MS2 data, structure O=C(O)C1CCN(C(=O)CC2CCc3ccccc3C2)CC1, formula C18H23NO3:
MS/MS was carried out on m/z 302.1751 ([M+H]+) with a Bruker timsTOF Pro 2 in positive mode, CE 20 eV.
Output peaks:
112.076 9 C6H10NO+
129.070 27 C10H9+
130.087 98 C6H12NO2+
302.176 100 C18H24NO3+
Collision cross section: 171.9
